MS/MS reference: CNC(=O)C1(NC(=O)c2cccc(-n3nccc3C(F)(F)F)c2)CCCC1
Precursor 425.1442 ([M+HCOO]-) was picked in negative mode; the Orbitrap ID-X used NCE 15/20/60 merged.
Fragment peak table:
strong (>30%): 135.017 [C4H2F3N2-] 379.138 [C18H18F3N4O2-]
medium (5-30%): 41.998 [CNO-] 167.082 [C8H11N2O2-]
weak (<5%): 44.998 124.076 [C7H10NO-] 138.043 [C6H6N2O2-]
